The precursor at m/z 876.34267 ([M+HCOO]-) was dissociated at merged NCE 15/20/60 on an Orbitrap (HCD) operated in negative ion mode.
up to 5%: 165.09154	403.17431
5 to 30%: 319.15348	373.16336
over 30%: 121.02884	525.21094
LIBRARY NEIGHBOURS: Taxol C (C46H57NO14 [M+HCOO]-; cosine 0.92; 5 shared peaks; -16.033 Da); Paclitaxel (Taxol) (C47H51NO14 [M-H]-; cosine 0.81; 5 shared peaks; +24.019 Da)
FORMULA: C45H53NO14
PRECURSOR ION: C46H54NO16-
FRAGMENTS: 525.21094 C29H33O9-; 373.16336 C21H25O6-; 319.15348 C18H23O5-; 165.09154 C10H13O2-; 121.02884 C7H5O2-
GROUPS: ester; amide; ketone; alcohol; benzene ring
SMILES: CC=C(C)C(=O)NC(c1ccccc1)C(O)C(=O)OC1CC2(O)C(OC(=O)c3ccccc3)C3C4(OC(C)=O)COC4CC(O)C3(C)C(=O)C(OC(C)=O)C(=C1C)C2(C)C
NAME: Cephalomannine
